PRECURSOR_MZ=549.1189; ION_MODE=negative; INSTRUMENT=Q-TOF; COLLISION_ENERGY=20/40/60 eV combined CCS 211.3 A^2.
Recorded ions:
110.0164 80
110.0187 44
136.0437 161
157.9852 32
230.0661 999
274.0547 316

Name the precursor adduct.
[2M-H]-
What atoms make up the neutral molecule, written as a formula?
C11H14FNO4S
Q: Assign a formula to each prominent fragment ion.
230.0661 C10H13FNO2S-, 136.0437 C4H10NO2S-
Which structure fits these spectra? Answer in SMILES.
CCN(CC)S(=O)(=O)c1ccc(F)c(C(=O)O)c1
What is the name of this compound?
5-(diethylsulfamoyl)-2-fluorobenzoic acid
